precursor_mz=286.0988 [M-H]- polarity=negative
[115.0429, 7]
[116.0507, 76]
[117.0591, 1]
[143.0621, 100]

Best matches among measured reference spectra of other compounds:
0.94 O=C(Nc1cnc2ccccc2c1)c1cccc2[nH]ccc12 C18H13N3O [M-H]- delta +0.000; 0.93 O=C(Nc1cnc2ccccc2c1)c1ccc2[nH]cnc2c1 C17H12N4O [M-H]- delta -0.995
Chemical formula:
C18H13N3O
Inferred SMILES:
c1cnc2ccc(NC(=O)c3cccc4[nH]ccc34)cc2c1
MS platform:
Bruker timsTOF Pro 2
Energy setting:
60 eV
CCS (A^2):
169.6
